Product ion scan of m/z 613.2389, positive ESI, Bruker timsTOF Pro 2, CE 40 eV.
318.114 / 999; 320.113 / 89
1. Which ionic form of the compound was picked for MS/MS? [2M+Na]+
2. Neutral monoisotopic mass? 295.1242
3. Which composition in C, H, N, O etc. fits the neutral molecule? C15H21NO3S
4. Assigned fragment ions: 318.114 C15H21NNaO3S+
